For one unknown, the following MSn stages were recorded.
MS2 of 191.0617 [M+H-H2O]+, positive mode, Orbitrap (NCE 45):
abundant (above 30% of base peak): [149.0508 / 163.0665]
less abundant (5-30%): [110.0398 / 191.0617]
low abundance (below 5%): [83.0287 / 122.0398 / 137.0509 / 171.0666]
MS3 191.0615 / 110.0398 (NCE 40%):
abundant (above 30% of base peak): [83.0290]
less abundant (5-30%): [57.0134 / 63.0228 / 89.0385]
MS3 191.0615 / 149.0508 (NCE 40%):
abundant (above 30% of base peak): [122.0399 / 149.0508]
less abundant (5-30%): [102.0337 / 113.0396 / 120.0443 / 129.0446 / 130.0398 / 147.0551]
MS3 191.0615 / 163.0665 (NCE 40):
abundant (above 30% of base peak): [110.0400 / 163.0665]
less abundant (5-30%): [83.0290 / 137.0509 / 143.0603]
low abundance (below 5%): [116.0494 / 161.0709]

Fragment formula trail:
C10H8FN2O+, minus C2H2O gives C8H6FN2+
C10H8FN2O+, minus CO gives C9H8FN2+
{"formula": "C10H9FN2O2", "smiles": "O=C(O)CCc1nc2c(F)cccc2[nH]1", "name": "3-(4-fluoro-1H-1,3-benzodiazol-2-yl)propanoic acid"}
